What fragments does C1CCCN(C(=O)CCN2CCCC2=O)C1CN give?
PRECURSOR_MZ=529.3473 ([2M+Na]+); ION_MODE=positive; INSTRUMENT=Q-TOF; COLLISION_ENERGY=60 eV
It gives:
|Mass|Rel. Int.|
|---:|---:|
|276.169|100|
|162.053|6|
|137.106|8|
